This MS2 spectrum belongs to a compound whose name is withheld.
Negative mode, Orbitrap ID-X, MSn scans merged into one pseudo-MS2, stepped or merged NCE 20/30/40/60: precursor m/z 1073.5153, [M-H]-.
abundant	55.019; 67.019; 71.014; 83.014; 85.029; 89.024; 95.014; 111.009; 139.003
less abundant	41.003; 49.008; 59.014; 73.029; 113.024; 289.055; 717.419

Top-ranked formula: C52H82O23. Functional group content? carboxylic acid, ester, alcohol, glycoside. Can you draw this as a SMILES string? CC1(C)CCC2(C(=O)OC3OC(CO)C(O)C(O)C3O)C(O)CC3(C)C(=CCC4C5(C)CCC(OC6OC(C(=O)O)C(OC7OCC(O)C(O)C7O)C(OC7OCC(O)(CO)C7O)C6O)C(C)(C)C5CCC43C)C2C1.
